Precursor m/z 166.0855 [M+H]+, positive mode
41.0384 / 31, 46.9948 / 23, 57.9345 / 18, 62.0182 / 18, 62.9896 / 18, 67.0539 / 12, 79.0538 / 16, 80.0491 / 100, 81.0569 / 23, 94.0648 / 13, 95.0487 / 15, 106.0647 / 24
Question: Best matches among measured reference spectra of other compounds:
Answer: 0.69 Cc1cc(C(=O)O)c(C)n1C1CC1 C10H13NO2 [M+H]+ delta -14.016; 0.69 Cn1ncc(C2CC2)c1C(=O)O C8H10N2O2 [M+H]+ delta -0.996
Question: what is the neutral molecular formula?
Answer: C9H11NO2
Question: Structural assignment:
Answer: Cc1c(C(=O)O)ccn1C1CC1
Question: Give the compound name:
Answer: 1-cyclopropyl-2-methyl-1H-pyrrole-3-carboxylic acid
Question: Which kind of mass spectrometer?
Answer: Orbitrap ID-X
Question: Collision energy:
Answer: NCE 60
